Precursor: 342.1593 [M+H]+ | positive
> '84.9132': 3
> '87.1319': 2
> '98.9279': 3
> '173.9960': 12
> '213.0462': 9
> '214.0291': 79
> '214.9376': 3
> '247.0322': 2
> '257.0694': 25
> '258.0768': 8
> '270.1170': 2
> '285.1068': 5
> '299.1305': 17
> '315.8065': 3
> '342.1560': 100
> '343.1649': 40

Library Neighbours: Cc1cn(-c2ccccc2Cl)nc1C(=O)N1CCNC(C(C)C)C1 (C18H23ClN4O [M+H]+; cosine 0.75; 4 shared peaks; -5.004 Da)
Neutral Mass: 341.1522
Formula: C14H23N5O3S
Precursor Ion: C14H24N5O3S+
Fragments: 257.0694 C9H13N4O3S+; 214.0291 C7H8N3O3S+; 173.9960 C4H4N3O3S+
Smiles: CCN1CCN(C(=O)c2cc3n(n2)CCN(C)S3(=O)=O)C(C)C1
Instrument: Bruker timsTOF Pro 2
Collision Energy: 20/40/60 eV combined
Ccs: 208.6
